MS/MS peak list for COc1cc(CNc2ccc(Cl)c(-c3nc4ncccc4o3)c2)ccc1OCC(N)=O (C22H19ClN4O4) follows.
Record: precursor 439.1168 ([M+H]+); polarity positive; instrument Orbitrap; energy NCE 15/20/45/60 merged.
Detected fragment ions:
137.0594,66%  194.0807,6%  218.0240,9%
223.0739,2%  232.0396,36%  245.0348,29%
246.0425,7%  258.0426,21%  259.0505,77%
382.0945,3%  394.0949,38%  439.1163,100%
